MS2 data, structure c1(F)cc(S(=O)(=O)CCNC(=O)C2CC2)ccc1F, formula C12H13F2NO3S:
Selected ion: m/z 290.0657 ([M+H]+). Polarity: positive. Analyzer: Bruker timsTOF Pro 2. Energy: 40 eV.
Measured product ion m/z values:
222.0406 : 0.263 C8H10F2NO2S+
205.0134 : 0.024 C8H7F2O2S+
176.9824 : 0.164 C6H3F2O2S+
113.0207 : 0.167 C6H3F2+
69.0337 : 1.000 C4H5O+
CCS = 158.1
